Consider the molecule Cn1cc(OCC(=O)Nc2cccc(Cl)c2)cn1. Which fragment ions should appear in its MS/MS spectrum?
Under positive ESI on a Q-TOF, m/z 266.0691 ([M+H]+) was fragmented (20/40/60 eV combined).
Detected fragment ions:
above 30% of base peak | 266.070 111.056 91.054 99.056 133.052 140.027 168.022
5-30% | 104.050 97.040 105.057 126.023 77.039 139.051 111.000 127.017 125.015 84.045
